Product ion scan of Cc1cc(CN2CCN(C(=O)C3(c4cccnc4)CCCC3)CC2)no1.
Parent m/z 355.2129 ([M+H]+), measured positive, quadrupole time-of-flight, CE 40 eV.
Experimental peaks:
92.0499 [21] <C6H6N+>, 99.0921 [5] <C5H11N2+>, 118.0655 [6] <C8H8N+>, 146.0969 [100] <C10H12N+>, 182.1294 [2] <C9H16N3O+>, 272.1763 [3] <C16H22N3O+>
